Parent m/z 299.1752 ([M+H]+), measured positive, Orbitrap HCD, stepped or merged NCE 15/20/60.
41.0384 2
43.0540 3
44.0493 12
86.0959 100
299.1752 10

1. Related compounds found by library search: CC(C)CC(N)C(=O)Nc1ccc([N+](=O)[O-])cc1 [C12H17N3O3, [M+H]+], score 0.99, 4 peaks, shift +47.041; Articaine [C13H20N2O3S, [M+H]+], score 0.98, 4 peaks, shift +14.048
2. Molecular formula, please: C18H22N2O2
3. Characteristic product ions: 86.0959 = leucine/isoleucine immonium
4. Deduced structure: CC(C)CC(N)C(=O)Nc1ccc(Oc2ccccc2)cc1
